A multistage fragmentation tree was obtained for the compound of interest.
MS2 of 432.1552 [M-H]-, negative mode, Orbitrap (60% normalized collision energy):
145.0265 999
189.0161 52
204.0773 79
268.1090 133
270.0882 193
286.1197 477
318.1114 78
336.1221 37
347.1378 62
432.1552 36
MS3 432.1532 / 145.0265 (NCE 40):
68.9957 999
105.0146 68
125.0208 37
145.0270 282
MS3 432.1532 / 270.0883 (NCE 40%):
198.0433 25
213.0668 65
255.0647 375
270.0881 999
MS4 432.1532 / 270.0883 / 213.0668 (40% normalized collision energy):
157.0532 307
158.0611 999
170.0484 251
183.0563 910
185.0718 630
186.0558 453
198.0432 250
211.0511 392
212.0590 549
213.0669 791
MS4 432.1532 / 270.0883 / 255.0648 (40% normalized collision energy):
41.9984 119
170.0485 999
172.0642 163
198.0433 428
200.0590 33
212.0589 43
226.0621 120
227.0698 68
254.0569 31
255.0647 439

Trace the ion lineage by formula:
C22H21F3N3O3-, minus C15H17N3O3 gives C7H4F3-
C22H21F3N3O3-, minus C8H9F3 gives C14H12N3O3-, minus C2H3NO gives C12H9N2O2-
C22H21F3N3O3-, minus C8H9F3 gives C14H12N3O3-, minus CH3 gives C13H9N3O3-
FORMULA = C22H22F3N3O3
SMILES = C1C2=C(C(=O)CC1(C)C)C(c1ccc(C(F)(F)F)cc1)c1c(n(C)c(=O)n(C)c1=O)N2
